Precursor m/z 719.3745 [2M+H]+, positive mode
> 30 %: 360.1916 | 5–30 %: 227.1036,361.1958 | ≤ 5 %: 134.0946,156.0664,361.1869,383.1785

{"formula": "C19H25N3O4", "fragments": "360.1916 C19H26N3O4+", "smiles": "CC(=O)N1CC(O)CC1C(=O)NC(C)C(=O)N1c2ccccc2CC1C", "instrument": "Bruker timsTOF Pro 2", "collision_energy": "20 eV", "ccs": "269.4"}
